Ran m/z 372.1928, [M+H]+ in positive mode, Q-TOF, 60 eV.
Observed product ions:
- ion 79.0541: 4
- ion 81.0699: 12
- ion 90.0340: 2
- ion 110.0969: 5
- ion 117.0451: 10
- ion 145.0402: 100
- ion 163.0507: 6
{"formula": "C20H25N3O4", "smiles": "CC(C)(C)OC(=O)N1CC2CCC(OC(=O)c3cn4ccccc4n3)C2C1"}
